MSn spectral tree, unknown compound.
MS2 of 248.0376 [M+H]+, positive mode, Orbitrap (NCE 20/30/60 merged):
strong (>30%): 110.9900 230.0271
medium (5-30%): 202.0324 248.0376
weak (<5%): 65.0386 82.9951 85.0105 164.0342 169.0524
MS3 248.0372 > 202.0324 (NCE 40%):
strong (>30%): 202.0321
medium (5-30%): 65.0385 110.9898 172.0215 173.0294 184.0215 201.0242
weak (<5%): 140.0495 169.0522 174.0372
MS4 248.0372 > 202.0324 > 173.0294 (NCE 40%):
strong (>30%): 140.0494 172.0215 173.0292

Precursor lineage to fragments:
C12H10NO3S+ -(CH2O2)-> C11H8NOS+ -(CHO)-> C10H7NS+
{"formula": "C12H9NO3S", "smiles": "O=C(O)c1cccc(NC(=O)c2cccs2)c1"}
